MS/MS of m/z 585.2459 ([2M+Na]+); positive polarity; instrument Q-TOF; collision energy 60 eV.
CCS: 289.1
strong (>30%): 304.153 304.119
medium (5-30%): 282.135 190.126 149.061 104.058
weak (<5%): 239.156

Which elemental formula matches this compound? C15H15N5O
SMILES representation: CC(C)Cc1nc2c3ccccc3n(CC#N)c(=O)n2n1
